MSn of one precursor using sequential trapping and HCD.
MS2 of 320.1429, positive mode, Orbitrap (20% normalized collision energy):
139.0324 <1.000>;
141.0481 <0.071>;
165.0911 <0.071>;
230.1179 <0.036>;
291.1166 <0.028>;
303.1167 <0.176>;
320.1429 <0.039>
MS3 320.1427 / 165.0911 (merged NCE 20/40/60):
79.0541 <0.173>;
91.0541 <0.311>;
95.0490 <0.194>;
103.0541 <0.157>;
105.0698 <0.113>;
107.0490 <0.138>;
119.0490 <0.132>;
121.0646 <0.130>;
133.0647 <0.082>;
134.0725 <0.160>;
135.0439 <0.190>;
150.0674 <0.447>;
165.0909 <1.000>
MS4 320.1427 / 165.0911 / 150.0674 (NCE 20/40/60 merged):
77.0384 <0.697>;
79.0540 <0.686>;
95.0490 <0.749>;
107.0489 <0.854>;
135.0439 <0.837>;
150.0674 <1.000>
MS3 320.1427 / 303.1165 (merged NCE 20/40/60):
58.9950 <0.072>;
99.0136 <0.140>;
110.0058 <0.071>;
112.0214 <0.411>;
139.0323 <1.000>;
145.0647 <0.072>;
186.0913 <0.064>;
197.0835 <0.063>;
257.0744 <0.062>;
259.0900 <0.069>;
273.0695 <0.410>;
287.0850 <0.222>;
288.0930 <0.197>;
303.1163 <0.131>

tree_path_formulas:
C16H22N3O2S+, minus C6H9N3S gives C10H13O2+, minus CH3 gives C9H10O2+
C16H22N3O2S+, minus H3N gives C16H19N2O2S+
Precursor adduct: [M+H]+. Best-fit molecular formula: C16H21N3O2S. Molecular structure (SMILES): COc1ccc(CCNCc2cnc(SC)nc2)cc1OC.
